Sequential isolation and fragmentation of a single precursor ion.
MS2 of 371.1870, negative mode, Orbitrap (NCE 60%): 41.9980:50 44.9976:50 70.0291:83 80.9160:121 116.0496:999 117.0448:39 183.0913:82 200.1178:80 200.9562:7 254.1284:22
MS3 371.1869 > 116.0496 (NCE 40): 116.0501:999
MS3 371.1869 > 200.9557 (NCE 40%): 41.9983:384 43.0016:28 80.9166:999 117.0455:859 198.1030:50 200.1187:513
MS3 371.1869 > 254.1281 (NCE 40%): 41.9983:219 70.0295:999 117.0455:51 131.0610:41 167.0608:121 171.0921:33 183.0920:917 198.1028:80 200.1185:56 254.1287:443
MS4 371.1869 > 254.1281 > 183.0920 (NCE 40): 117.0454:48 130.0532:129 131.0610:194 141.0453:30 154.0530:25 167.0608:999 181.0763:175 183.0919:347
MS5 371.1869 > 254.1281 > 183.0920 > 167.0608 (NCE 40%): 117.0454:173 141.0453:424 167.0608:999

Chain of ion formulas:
C23H23N4O- -(C15H17N3O)-> C8H6N-
C23H23N4O- -(C8H7N)-> C15H16N3O- -(C3H5NO)-> C12H11N2- -(CH4)-> C11H7N2-
Name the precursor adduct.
[M-H]-
Formula:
C23H24N4O
Predicted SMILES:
C1CCCN(C(=O)CCn2ccc3ccccc32)C1c1nc2ccccc2[nH]1
